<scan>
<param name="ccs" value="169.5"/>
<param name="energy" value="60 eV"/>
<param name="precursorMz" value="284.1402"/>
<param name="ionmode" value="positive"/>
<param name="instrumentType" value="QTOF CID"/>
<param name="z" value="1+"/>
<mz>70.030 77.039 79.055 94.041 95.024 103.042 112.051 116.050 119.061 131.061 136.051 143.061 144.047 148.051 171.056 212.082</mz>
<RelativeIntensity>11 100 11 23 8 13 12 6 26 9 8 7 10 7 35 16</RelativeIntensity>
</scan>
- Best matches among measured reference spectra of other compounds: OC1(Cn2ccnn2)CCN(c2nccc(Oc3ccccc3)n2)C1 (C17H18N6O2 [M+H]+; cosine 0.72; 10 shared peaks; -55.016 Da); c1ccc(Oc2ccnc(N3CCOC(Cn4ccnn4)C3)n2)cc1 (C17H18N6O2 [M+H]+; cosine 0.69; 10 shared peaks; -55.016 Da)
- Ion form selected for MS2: [M+H]+
- What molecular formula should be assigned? C16H17N3O2
- Key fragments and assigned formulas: 212.082 C12H10N3O+; 171.056 C10H7N2O+; 94.041 C4H4N3+; 79.055 C6H7+; 77.039 C6H5+
- Which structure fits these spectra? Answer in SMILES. OCC1C2CN(c3nccc(Oc4ccccc4)n3)CC12
